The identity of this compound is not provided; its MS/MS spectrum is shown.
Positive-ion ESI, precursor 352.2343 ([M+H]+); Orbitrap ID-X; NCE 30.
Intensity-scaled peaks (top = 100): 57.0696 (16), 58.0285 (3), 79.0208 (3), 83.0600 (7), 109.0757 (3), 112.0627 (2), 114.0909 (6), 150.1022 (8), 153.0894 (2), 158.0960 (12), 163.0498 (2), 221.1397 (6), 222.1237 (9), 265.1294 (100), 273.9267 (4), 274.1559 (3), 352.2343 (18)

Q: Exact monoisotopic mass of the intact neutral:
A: 351.2270
Q: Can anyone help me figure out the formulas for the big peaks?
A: 265.1294 C12H17N4O3+; 222.1237 C11H16N3O2+; 221.1397 C11H17N4O+; 150.1022 C8H12N3+; 114.0909 C6H12NO+; 83.0600 C4H7N2+; 57.0696 C4H9+
Q: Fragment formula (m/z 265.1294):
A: C12H17N4O3+
Q: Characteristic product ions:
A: 57.0696 = butyl cation
Q: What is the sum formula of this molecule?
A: C17H29N5O3
Q: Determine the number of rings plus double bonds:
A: 6
Q: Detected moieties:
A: amide; methoxy; urea; pyrrolidine; imidazole
Q: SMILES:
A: COCC(=O)NC1CN(C(=O)N(C)CC(C)C)CC1c1nccn1C
